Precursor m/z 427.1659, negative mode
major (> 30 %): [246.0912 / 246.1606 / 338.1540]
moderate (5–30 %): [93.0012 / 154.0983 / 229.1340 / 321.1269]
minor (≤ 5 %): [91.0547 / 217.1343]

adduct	[M+HCOO]-
formula	C17H26N4O4S
fragments	338.1540 C16H24N3O3S-; 246.1606 C14H20N3O-; 246.0912 C9H16N3O3S-
rdbe	7
smiles	CCS(=O)(=O)N1CCC(NC(=O)C(Cc2ccccc2)NC(N)=O)CC1
instrument	Bruker timsTOF Pro 2
collision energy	40 eV
ccs	194.6
